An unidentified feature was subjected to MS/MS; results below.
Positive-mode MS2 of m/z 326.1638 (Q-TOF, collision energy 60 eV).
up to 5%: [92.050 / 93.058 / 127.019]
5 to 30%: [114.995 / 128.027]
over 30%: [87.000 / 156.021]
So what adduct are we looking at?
[M+H]+
Composition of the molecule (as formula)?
C16H24ClN3O2
Report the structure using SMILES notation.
COc1ncc(CN2CCCC(C(=O)NC(C)C)C2)cc1Cl
Substance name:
(3S)-1-[(5-chloro-6-methoxypyridin-3-yl)methyl]-N-(propan-2-yl)piperidine-3-carboxamide
